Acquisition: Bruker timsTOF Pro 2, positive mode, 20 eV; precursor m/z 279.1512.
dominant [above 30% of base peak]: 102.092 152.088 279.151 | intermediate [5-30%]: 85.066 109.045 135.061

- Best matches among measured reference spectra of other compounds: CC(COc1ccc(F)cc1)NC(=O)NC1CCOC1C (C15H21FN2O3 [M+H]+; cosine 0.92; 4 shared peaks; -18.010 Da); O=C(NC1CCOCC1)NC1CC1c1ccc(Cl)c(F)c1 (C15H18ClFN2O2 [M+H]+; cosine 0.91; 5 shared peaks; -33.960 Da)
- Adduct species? [M+H]+
- Candidate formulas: C15H19FN2O2 (+3.1 ppm), C14H24ClFO2 (-3.5 ppm), C10H20ClFN6 (+6.2 ppm), C18H18N2O (+7.2 ppm); 15 CHNOPSFCl formulas within 10 ppm
- So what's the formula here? C15H19FN2O2
- Which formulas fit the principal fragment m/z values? 152.088 C9H11FN+, 135.061 C9H8F+, 109.045 C7H6F+, 102.092 C5H12NO+, 85.066 C5H9O+
- Library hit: 3-[(1RS,2SR)-2-(2-fluorophenyl)cyclopropyl]-1-[(3S)-oxan-3-yl]urea
- Give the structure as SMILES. O=C(NC1CCCOC1)NC1CC1c1ccccc1F
